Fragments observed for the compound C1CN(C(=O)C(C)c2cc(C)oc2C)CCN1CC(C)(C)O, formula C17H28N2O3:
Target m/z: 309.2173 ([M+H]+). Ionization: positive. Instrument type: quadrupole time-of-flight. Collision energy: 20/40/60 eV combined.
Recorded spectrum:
81.0702/0.07 [C6H9+] 95.0859/0.06 [C7H11+] 98.0967/0.04 [C6H12N+] 123.0807/1.00 [C8H11O+] 141.1389/0.21 [C8H17N2+] 159.1497/0.10 [C8H19N2O+] 198.0223/0.14 215.0487/0.05 291.2071/0.40 [C17H27N2O2+] 309.2180/0.82 [C17H29N2O3+]
CCS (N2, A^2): 177.1
